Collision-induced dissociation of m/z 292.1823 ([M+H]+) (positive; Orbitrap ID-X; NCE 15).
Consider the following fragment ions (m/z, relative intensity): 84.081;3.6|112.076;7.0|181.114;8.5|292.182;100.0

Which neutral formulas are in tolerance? C16H22FN3O (+1.1 ppm), C18H26ClN (-1.2 ppm), C13H23F2N3O2 (-2.8 ppm); 4 CHNOPSFCl formulas within 5 ppm. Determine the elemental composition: C16H22FN3O. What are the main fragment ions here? 181.114 C10H14FN2+, 112.076 C6H10NO+, 84.081 C5H10N+. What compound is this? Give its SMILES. CC1(C(=O)N2CCN(c3ccccc3F)CC2)CCNC1.
